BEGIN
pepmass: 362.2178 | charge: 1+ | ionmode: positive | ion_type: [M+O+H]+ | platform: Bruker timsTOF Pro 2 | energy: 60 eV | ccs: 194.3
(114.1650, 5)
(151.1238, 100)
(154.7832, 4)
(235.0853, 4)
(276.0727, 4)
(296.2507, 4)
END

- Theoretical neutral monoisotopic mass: 345.2165
- Write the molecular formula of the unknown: C18H27N5O2
- Which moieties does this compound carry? amide, pyrazole
- Output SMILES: O=C(Cc1c(CC)nn(C)c1CC)NC1CCOC1c1cnn(C)c1
